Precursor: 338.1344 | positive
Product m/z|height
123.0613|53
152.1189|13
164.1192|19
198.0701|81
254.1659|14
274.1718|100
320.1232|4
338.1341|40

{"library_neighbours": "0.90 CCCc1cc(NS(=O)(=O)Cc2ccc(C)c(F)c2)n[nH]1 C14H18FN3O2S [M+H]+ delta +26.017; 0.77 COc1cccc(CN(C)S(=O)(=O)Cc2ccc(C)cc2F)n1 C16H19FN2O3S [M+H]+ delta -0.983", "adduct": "[M+H]+", "neutral_mass": "337.1260", "formula": "C16H20FN3O2S", "precursor_ion": "C16H21FN3O2S+", "neutral_losses": "H2O (water) to 320.1232", "name": "N-(5-cyclopentyl-1H-pyrazol-3-yl)-1-(2-fluoro-4-methylphenyl)methanesulfonamide", "smiles": "Cc1ccc(CS(=O)(=O)Nc2cc(C3CCCC3)[nH]n2)c(F)c1", "instrument": "Bruker timsTOF Pro 2", "collision_energy": "20 eV", "ccs": "176.2"}
